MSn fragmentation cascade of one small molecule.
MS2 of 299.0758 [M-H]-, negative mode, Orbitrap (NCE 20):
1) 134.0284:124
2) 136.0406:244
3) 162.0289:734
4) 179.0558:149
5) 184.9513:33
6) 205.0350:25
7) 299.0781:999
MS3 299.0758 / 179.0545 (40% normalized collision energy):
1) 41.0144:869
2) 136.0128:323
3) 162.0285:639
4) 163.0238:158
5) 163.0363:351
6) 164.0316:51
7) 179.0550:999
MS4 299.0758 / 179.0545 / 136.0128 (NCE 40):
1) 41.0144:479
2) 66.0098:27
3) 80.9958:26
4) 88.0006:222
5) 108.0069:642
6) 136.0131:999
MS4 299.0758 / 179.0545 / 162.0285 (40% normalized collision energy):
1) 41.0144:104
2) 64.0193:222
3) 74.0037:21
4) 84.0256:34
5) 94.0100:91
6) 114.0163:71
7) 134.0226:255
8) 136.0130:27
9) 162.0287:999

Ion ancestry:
C12H10F3N4O2-, minus C7H4O2 gives C5H6F3N4-, minus C2H5N gives C3HF3N3-
C12H10F3N4O2-, minus C7H4O2 gives C5H6F3N4-, minus H3N gives C5H3F3N3-
Suggest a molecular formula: C12H11F3N4O2. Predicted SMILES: FC(F)(F)c1n[nH]c(C(C)NC(=O)c2ccccc2O)n1.
